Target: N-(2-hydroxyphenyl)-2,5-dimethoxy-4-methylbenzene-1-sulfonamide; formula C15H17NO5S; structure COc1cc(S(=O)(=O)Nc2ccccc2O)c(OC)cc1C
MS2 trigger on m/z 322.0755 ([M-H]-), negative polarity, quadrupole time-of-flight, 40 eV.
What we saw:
(121.066,100%)
(151.077,32%)
(134.038,32%)
(106.043,24%)
(215.037,23%)
(119.050,19%)
(135.045,18%)
(215.042,11%)
(135.049,3%)
